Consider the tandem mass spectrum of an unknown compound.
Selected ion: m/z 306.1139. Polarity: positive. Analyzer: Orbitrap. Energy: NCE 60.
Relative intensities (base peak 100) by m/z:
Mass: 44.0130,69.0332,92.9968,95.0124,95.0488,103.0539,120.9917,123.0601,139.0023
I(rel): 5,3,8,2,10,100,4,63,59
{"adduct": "[M+H]+", "neutral_mass": "305.1063", "precursor_ion": "C16H17FNO4+", "fragments": "139.0023 C6H3O4+, 123.0601 C8H8F+, 120.9917 C6HO3+, 103.0539 C8H7+, 92.9968 C5HO2+", "formula": "C16H16FNO4", "rdbe": "9", "groups": "carboxylic acid; amide; benzene ring; furan; aryl fluoride", "smiles": "CCN(C(=O)c1cc(C(=O)O)co1)C(C)c1ccc(F)cc1"}
